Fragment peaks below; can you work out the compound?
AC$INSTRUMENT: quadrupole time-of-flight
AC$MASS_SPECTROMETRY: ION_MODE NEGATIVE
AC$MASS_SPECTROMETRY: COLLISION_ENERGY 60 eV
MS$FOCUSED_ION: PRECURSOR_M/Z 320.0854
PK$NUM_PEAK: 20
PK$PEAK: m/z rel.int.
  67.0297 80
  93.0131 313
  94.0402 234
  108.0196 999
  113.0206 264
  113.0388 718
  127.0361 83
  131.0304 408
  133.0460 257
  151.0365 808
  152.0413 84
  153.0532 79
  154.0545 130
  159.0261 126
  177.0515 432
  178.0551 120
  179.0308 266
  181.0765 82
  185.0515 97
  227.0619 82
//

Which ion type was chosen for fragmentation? [M-H]-. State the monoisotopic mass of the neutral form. 321.0925. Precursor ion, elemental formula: C15H12F2N3O3-. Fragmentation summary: 151.0365 C9H5F2-, 133.0460 C9H6F-, 131.0304 C9H4F-, 113.0388 C9H5-, 113.0206 C6H3F2-, 108.0196 C4H2N3O-, 94.0402 C4H4N3-, 93.0131 C6H2F-. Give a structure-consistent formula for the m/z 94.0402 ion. C4H4N3-. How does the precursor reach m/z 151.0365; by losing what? C6H7N3O3. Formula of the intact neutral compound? C15H13F2N3O3. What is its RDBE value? 10. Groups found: carboxylic acid, amide, benzene ring, pyrazole, aryl fluoride. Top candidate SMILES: O=C(O)Cn1cc(NC(=O)C2CC2c2ccc(F)c(F)c2)cn1. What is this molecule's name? 2-{4-[2-(3,4-difluorophenyl)cyclopropaneamido]-1H-pyrazol-1-yl}acetic acid.
